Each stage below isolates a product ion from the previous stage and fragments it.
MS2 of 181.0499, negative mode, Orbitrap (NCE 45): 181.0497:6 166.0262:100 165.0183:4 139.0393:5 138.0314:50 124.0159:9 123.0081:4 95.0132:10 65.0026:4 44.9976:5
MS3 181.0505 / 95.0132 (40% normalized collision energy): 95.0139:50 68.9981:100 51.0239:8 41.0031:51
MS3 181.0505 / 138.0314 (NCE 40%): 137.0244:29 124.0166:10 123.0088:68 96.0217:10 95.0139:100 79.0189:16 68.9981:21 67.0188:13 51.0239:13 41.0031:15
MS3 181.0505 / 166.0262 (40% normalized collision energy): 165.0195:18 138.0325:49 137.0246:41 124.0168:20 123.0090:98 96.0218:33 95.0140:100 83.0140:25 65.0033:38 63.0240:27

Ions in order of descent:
C9H9O4-, minus C4H6O2 gives C5H3O2-
C9H9O4-, minus C2H3O gives C7H6O3-
C9H9O4-, minus CH3 gives C8H6O4-
adduct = [M-H]-
formula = C9H10O4
class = Organic oxygen compounds > Organooxygen compounds
name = 1-(2,4-Dihydroxy-6-methoxyphenyl)ethan-1-one
smiles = COc1cc(O)cc(O)c1C(C)=O
reported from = Tanacetum densum, Artemisia oliveriana, Artemisia barrelieri
